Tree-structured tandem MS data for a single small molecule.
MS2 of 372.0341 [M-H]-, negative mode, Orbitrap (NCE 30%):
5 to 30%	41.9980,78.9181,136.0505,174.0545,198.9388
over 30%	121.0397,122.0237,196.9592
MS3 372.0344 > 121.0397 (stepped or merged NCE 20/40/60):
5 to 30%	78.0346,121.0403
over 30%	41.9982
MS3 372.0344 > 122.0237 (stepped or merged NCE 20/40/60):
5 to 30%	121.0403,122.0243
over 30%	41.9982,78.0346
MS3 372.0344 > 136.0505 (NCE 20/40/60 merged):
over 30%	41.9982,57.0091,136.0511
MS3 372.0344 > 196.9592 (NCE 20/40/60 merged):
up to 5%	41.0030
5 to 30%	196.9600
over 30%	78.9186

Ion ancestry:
C17H15BrN3O2- -(C11H10BrNO)-> C6H5N2O-
So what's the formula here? C17H16BrN3O2. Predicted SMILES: CCC1=NN(C(=O)c2ccncc2)C(O)(c2ccc(Br)cc2)C1.
